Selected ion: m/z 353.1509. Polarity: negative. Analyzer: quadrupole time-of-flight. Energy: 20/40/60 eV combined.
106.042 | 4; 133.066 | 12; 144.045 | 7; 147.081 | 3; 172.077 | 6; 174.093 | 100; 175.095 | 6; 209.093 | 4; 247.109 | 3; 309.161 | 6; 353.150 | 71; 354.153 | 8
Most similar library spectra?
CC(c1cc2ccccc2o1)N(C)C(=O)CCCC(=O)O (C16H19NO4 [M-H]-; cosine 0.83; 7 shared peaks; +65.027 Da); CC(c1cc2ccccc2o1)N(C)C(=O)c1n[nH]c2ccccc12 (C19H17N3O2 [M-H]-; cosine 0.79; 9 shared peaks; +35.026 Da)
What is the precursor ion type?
[M-H]-
Identify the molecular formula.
C20H22N2O4
Identify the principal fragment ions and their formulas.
309.161 C19H21N2O2-; 174.093 C11H12NO-; 133.066 C9H9O-
Detected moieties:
ester; amide; methoxy; benzene ring; furan
Deduced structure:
COC(=O)c1c(C)[nH]c(C(=O)N(C)C(C)c2cc3ccccc3o2)c1C
Compound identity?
methyl 5-{[1-(1-benzofuran-2-yl)ethyl](methyl)carbamoyl}-2,4-dimethyl-1H-pyrrole-3-carboxylate
